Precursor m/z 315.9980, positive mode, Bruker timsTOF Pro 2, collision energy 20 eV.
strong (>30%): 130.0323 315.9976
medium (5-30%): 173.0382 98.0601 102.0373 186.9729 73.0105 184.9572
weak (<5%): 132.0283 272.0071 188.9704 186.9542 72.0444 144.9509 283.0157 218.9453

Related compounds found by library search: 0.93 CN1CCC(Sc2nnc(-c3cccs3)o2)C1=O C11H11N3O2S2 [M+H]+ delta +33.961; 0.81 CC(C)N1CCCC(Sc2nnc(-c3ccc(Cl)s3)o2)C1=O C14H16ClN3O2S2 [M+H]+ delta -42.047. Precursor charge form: [M+H]+. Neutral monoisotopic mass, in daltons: 314.9903. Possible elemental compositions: C11H10ClN3O2S2 (+1.4 ppm), C8H6Cl2F3N5O (+1.8 ppm), C16H4ClF2NO2 (+2.7 ppm), C12H11ClNO3PS (+6.8 ppm), C8HF3N7O2P (+8.2 ppm); 69 CHNOPSFCl formulas within 10 ppm. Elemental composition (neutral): C11H10ClN3O2S2. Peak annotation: 186.9729 C6H4ClN2OS+, 184.9572 C6H2ClN2OS+, 130.0323 C5H8NOS+, 102.0373 C4H8NS+, 98.0601 C5H8NO+, 73.0105 C3H5S+. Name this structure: 3-{[5-(5-chlorothiophen-2-yl)-1,3,4-oxadiazol-2-yl]sulfanyl}-1-methylpyrrolidin-2-one. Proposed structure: CN1CCC(Sc2nnc(-c3ccc(Cl)s3)o2)C1=O.
